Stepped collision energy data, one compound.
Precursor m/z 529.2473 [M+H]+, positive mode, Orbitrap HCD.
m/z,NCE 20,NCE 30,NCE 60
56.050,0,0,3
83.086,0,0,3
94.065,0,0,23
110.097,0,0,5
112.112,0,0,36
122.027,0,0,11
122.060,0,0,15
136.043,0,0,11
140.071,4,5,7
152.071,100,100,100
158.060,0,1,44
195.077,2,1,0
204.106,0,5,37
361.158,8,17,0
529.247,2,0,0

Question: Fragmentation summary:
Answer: 361.158 C19H25N2O3S+; 204.106 C9H18NO2S+; 158.060 C10H8NO+; 152.071 C8H10NO2+; 136.043 C4H10NO2S+; 122.060 C7H8NO+; 122.027 C3H8NO2S+; 112.112 C7H14N+
Question: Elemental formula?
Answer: C27H36N4O5S
Question: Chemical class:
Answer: Indolecarboxylic acids and derivatives
Question: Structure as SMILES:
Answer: CCS(=O)(=O)N1CCC(C(C)n2c(C)c(C(=O)NCc3c(OC)cc(C)[nH]c3=O)c3ccccc32)CC1
